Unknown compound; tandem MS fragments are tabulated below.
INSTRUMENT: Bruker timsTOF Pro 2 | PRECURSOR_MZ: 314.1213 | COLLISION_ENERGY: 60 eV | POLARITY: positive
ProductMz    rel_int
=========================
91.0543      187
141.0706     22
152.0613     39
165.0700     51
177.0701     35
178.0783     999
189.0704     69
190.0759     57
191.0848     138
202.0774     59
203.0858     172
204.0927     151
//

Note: [M+H]+ assumed; M = 314.1213 - 1.0073 = 313.1140 Da.
42 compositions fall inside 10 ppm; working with C18H19NO2S (+1.2 ppm; RDBE 10).
What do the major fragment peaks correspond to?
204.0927 C16H12+, loss of C2H8NO2S
203.0858 C16H11+, loss of C2H9NO2S
202.0774 C16H10+, loss of C2H10NO2S
191.0848 C15H11+, loss of C3H9NO2S
189.0704 C15H9+, loss of C3H11NO2S
178.0783 C14H10+, loss of C4H10NO2S
91.0543 C7H7+, loss of C11H13NO2S; benzyl/tropylium
Fragmentation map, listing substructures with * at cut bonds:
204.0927 *C1CC2c3ccccc3C1c1ccccc12
203.0858 *C1CC2c3ccccc3C1c1ccccc12
191.0848 *CC1c2ccccc2C(*)c2ccccc21
189.0704 *CC1c2ccccc2C(*)c2ccccc21
ID: CS(=O)(=O)NCC1CC2c3ccccc3C1c1ccccc12  FORMULA: C18H19NO2S
